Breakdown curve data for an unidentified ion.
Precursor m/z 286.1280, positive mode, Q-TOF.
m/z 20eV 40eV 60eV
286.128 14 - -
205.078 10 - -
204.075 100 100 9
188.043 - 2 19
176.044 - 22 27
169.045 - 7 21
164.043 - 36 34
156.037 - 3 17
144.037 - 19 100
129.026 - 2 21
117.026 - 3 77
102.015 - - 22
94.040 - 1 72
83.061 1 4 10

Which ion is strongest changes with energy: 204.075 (C8H9F3N3+) at the low end, 144.037 (C5H4F2N3+) at the high end.
ADDUCT	[M+H]+
FRAGMENTS	204.075 C8H9F3N3+, 188.043 C7H5F3N3+, 176.044 C6H5F3N3+, 164.043 C5H5F3N3+, 156.037 C6H4F2N3+, 144.037 C5H4F2N3+, 129.026 C5H3F2N2+, 94.040 C4H4N3+
FORMULA	C12H14F3N5
SMILES	c1c(C)cnn1CC(C)Nc1nccc(C(F)(F)F)n1
